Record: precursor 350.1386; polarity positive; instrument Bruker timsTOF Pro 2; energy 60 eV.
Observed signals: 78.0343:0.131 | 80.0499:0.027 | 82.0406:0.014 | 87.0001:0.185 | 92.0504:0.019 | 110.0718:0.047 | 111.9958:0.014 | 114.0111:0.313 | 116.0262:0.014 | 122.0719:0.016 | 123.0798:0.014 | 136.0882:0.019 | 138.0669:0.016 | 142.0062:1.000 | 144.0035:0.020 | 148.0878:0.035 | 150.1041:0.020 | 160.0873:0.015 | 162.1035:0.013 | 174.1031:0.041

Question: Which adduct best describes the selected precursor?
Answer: [M+H]+
Question: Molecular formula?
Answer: C16H20ClN5O2
Question: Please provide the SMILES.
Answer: n1[nH]c(C2CCC(CNC(=O)c3cc(Cl)cn3C)O2)nc1C1CC1
